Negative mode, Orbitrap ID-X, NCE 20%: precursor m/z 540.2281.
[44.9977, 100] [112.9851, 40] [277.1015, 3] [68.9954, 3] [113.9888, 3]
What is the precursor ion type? [M+HCOO]-
Identify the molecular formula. C26H33N5O3S
Which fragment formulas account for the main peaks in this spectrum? 277.1015 C14H17N2O2S-
Name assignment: 3-{5-[(4-METHYLPIPERIDIN-1-YL)SULFONYL]-1H-INDOL-1-YL}-1-[4-(PYRIDIN-2-YL)PIPERAZIN-1-YL]PROPAN-1-ONE
Proposed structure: C(Cn1ccc2cc(S(=O)(=O)N3CCC(C)CC3)ccc21)C(=O)N1CCN(c2ccccn2)CC1
